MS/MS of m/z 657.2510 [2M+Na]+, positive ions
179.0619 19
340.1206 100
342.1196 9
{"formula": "C15H19N5OS", "precursor_ion": "C30H38N10NaO2S2+", "fragments": "340.1206 C15H19N5NaOS+, 179.0619 C7H12N2NaS+", "groups": "urea, thiazole, pyrimidine", "smiles": "Cc1cnc(C(C)CNC(=O)Nc2cnc(C3CC3)nc2)s1", "name": "1-(2-cyclopropylpyrimidin-5-yl)-3-[2-(5-methyl-1,3-thiazol-2-yl)propyl]urea", "instrument": "Bruker timsTOF Pro 2", "collision_energy": "20/40/60 eV combined", "ccs": "253.4"}
